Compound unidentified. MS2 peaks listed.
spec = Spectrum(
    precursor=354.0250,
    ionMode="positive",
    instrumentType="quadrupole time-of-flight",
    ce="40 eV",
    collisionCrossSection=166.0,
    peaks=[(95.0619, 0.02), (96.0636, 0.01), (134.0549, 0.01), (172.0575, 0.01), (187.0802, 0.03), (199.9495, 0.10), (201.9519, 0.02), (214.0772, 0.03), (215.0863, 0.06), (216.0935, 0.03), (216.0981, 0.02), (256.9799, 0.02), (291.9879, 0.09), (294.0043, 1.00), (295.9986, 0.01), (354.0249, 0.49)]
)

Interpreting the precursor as [M+H]+ gives M = 354.0250 - 1.0073, i.e. 353.0177 Da.
The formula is C14H13BrFN3O2 (+0.6 ppm, RDBE 9).
Formulas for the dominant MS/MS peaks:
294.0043 C12H10BrFN3+, loss of C2H4O2
291.9879 C12H8BrFN3+, loss of C2H6O2
216.0935 C12H11FN3+, loss of C2H3BrO2
Annotated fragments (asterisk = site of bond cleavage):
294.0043 *C1CCn2c(nnc2-c2cc(F)ccc2Br)C1
291.9879 *C1CCn2c(nnc2-c2cc(F)ccc2Br)C1
216.0935 *c1ccc(F)cc1-c1nnc2n1CCC(*)C2
Which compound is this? methyl 3-(2-bromo-5-fluorophenyl)-5H,6H,7H,8H-[1,2,4]triazolo[4,3-a]pyridine-7-carboxylate, C14H13BrFN3O2, SMILES COC(=O)C1CCn2c(nnc2-c2cc(F)ccc2Br)C1.
